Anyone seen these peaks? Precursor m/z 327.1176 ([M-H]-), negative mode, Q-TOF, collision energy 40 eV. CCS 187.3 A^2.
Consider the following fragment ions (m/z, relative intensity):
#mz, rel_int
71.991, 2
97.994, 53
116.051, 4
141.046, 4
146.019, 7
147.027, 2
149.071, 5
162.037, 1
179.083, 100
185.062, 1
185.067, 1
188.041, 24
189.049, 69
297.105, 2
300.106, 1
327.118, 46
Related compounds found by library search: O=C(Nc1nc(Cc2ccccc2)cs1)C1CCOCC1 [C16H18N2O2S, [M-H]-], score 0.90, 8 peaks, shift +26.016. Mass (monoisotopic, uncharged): 328.1245. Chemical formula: C18H20N2O2S. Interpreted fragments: 189.049 C10H9N2S-, 188.041 C10H8N2S-, 97.994 C3H2N2S-. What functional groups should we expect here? amide; benzene ring; thiazole. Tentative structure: O=C(Nc1nc(Cc2ccccc2)cs1)C1CC12CCOCC2.
